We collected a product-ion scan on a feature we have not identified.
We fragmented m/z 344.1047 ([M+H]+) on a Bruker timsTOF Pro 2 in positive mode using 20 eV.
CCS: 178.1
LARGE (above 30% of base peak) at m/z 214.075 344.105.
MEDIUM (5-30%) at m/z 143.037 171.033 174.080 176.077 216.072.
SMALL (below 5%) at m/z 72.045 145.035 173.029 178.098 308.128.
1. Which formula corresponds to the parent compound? C14H19Cl2N5O
2. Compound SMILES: Cc1nn(CCNC(=O)Cn2nc(C)c(Cl)c2C)c(C)c1Cl
